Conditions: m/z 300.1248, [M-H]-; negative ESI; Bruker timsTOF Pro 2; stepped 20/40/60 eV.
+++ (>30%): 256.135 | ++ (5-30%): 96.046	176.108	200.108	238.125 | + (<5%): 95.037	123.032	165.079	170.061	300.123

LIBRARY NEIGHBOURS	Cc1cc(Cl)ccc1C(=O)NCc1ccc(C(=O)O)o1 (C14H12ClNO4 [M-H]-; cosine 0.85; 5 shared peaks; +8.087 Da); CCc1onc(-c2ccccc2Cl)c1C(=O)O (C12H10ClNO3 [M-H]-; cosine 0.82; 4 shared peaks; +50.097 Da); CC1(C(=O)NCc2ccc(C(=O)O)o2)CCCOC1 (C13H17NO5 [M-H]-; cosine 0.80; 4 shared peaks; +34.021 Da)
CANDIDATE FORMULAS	C11H25Cl2N3O2 (-1.0 ppm), C17H19NO4 (+2.2 ppm), C11H24ClNO6 (+9.5 ppm); 31 CHNOPSFCl formulas within 10 ppm
FORMULA	C17H19NO4
RDBE	9
SMILES	C(=O)(NCc1ccc(C(=O)O)o1)C(C)(C)Cc1ccccc1
